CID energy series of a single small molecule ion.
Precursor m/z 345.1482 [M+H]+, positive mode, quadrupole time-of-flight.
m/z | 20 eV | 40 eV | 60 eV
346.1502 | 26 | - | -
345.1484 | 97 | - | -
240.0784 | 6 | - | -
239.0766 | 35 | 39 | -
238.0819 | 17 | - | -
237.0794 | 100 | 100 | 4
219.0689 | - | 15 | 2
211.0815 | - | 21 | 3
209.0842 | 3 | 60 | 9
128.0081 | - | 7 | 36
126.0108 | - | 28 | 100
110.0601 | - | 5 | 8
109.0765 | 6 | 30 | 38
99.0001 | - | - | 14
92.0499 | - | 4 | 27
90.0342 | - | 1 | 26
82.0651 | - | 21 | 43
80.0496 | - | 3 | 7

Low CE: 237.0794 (C12H14ClN2O+) most intense. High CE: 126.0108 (C6H5ClN+) most intense.
What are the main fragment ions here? 237.0794 C12H14ClN2O+; 219.0689 C12H12ClN2+; 209.0842 C11H14ClN2+; 126.0108 C6H5ClN+; 109.0765 C6H9N2+; 92.0499 C6H6N+; 90.0342 C6H4N+; 82.0651 C5H8N+. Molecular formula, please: C18H21ClN4O. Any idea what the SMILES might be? Cc1ccnc(NC(=O)C2CCN(Cc3ccncc3Cl)CC2)c1.
